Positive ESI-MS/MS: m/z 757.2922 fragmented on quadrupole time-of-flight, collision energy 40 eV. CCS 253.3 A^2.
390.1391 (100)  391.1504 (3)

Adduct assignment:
[2M+Na]+
Give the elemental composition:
C18H20F3N3O2
